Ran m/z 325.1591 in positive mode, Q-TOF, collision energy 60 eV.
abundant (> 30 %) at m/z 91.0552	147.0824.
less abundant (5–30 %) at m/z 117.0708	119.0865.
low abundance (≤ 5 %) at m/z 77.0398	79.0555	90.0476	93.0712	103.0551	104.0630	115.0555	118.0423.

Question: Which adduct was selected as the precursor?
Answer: [M+H]+
Question: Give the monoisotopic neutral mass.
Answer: 324.1508
Question: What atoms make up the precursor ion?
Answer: C16H25N2O3S+
Question: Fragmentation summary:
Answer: 119.0865 C9H11+; 117.0708 C9H9+; 115.0555 C9H7+; 104.0630 C8H8+; 91.0552 C7H7+
Question: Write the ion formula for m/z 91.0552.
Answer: C7H7+
Question: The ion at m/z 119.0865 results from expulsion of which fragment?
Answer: C7H14N2O3S
Question: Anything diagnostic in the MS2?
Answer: 91.0552 = benzyl/tropylium, 77.0398 = phenyl
Question: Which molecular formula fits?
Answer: C16H24N2O3S
Question: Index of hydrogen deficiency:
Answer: 6
Question: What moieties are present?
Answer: amide, sulfonamide, benzene ring, piperidine
Question: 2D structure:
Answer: CCCc1ccc(C(=O)N2CCCC(S(=O)(=O)NC)C2)cc1
